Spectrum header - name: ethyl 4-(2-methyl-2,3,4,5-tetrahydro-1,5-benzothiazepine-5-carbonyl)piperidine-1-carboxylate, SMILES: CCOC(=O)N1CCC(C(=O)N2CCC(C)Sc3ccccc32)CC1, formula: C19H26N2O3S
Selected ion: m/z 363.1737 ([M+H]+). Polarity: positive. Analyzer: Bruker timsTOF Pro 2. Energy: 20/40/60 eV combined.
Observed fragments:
large, 30-100%: 317.133 [C17H21N2O2S+]. medium, 5-30%: 84.081 [C5H10N+], 128.071 [C6H10NO2+], 136.022 [C7H6NS+], 138.056 [C7H8NO2+], 156.103 [C8H14NO2+], 180.085 [C10H14NS+], 184.098 [C9H14NO3+], 220.080 [C12H14NOS+], 275.087 [C14H15N2O2S+], 363.175 [C19H27N2O3S+]. small, 0-5%: 138.038 [C7H8NS+].
